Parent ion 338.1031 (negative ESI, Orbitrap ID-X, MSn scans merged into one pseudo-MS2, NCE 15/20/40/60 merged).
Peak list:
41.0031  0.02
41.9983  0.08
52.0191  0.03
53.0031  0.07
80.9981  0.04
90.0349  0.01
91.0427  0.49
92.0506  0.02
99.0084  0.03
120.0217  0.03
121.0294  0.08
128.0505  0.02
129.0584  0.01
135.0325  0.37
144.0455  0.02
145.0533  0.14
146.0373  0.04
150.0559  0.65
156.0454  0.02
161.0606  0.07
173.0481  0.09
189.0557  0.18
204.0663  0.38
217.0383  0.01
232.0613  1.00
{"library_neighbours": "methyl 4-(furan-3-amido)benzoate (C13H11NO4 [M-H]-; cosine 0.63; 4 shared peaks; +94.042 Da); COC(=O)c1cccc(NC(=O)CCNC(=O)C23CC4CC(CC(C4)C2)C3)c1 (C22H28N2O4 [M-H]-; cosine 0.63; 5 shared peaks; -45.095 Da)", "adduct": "[M-H]-", "candidate_formulas": "C19H17NO5 (-0.9 ppm), C11H21N3O7S (+1.0 ppm), C9H21ClF3N5OS (-1.1 ppm); 34 CHNOPSFCl formulas within 5 ppm", "formula": "C19H17NO5", "diagnostic_ions": "41.9983 = cyanate", "smiles": "COC(=O)c1ccc(NC(=O)C2CC(=O)OC2c2ccccc2)cc1"}
